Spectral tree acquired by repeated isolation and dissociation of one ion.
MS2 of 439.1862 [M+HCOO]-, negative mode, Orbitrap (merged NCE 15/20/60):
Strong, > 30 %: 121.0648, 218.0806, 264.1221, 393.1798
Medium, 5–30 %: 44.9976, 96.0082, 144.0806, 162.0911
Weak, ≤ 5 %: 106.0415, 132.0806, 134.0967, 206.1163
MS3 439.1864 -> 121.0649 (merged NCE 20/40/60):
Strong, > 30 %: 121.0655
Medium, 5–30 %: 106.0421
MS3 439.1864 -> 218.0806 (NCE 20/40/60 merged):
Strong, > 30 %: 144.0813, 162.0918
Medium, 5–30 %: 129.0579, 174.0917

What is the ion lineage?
C24H27N2O6- -(C16H18N2O5)-> C8H9O-
C24H27N2O6- -(C12H15NO3)-> C12H12NO3-
What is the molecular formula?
C23H26N2O4
Translate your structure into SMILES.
CCOC(=O)C(Cc1c[nH]c2ccccc12)NC(=O)COc1ccc(CC)cc1
